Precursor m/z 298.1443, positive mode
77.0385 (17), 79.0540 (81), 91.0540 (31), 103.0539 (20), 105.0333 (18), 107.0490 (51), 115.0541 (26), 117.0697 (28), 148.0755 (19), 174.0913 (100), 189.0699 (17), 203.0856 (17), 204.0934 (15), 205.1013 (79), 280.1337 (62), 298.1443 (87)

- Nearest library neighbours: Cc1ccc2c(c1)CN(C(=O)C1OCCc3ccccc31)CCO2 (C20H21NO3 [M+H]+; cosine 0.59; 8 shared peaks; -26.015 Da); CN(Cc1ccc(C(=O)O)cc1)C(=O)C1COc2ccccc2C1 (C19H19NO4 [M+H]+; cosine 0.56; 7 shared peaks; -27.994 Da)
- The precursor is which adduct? [M+H]+
- Formula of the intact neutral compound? C18H19NO3
- Report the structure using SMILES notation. CN1C(=O)C(O)C(c2ccccc2)C1C(O)c1ccccc1
- Name: L-Clausenamide
- Known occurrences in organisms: Clausena lansium, Clausena dunniana and 1 more
- Which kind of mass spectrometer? Orbitrap ID-X, MSn scans merged into one pseudo-MS2
- Energy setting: merged NCE 20/30/40/60
